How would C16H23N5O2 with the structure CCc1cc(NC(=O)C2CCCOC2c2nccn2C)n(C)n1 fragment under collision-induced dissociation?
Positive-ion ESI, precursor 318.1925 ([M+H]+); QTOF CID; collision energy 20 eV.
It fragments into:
m/z & Relative & Annotation \\
193.0977 & 100 & C10H13N2O2+ \\
318.1929 & 79 & C16H24N5O2+ \\
167.1188 & 16 & C9H15N2O+ \\
152.0827 & 12 & C7H10N3O+ \\
236.1399 & 6 & C12H18N3O2+ \\
218.1341 & 6 &  \\
83.0607 & 3 & C4H7N2+ \\
